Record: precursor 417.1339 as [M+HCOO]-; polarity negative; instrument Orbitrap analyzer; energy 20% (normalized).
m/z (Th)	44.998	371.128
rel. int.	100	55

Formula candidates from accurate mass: C16H21F5O4 (-0.8 ppm), C19H21ClN4O2 (+1.1 ppm), C18H25ClO6 (+4.7 ppm); 54 CHNOPSFCl formulas within 5 ppm
Which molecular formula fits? C19H21ClN4O2
Losses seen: CH2O2 (formic acid from the adduct) to 371.128
Report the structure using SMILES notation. C1CN(C(=O)c2ccncc2)CCC1NC(=O)c1cc(NC)ccc1Cl
